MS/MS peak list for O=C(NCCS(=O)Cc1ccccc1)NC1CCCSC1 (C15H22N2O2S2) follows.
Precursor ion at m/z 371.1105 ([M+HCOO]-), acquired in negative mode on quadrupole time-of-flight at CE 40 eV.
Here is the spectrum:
strong (>30%): 116.0528 [C5H10NS-]
medium (5-30%): 117.0710 121.0108 [C7H5S-] 142.0328 [C6H8NOS-] 157.0414 159.0594 [C6H11N2OS-] 171.0593 [C7H11N2OS-] 172.0237 [C10H6NS-]
